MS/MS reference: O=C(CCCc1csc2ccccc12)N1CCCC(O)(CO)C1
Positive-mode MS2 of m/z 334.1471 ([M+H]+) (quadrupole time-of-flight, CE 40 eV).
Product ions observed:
[
84.0811 23 C5H10N+
96.0814 100 C6H10N+
114.0923 88 C6H12NO+
132.1027 18 C6H14NO2+
142.0784 9
147.0270 69 C9H7S+
149.0230 4
161.0429 16 C10H9S+
175.0583 45 C11H11S+
182.1190 5 C10H16NO2+
185.0428 34 C12H9S+
203.0530 62 C12H11OS+
]
